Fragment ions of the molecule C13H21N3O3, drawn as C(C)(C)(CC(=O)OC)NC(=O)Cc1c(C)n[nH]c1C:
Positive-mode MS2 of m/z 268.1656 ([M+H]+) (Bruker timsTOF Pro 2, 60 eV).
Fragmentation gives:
+++ [30-100%]	109.076
++ [5-30%]	68.050, 73.065
+ [0-5%]	82.066
Collision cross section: 167.6
